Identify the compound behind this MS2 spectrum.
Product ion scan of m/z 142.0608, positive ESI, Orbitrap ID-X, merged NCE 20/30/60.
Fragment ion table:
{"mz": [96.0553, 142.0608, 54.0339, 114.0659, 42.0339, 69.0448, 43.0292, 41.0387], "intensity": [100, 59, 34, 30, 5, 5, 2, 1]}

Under [M+H]+, neutral M equals 142.0608 - 1.0073 = 141.0535 Da.
Unique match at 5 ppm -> C5H7N3O2 (-2.1 ppm, RDBE = 4)
Subformula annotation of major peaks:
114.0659 C4H8N3O+, loss of carbon monoxide (CO)
96.0553 C4H6N3+, loss of formic acid (or H2O + CO) (CH2O2)
Fragment-to-structure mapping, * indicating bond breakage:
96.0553 *Cc1ncnn1C
The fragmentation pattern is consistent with c1nc(CC(=O)O)n(C)n1, formula C5H7N3O2.
